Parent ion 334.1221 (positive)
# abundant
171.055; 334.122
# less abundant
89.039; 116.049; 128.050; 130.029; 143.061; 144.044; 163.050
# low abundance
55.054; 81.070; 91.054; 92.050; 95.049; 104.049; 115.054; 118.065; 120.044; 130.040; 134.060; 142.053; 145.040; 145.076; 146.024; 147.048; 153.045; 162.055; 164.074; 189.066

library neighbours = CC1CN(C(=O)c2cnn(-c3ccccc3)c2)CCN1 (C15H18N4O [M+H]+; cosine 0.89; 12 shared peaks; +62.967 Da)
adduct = [M+H]+
candidate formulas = C16H19N3O3S (+0.3 ppm), C12H23F3NO2PS (+2.7 ppm), C10H20N7O2PS (+3.4 ppm), C18H20ClNO3 (+5.0 ppm); 35 CHNOPSFCl formulas within 5 ppm
formula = C16H19N3O3S
fragments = 171.055 C10H7N2O+; 153.045 C10H5N2+; 147.048 C6H11O2S+; 143.061 C9H7N2+; 128.050 C9H6N+
rdbe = 9
smiles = O=C(NCC1CCCS(=O)(=O)C1)c1ccnn1-c1ccccc1
instrument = Orbitrap ID-X
collision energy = NCE 15/20/60 merged
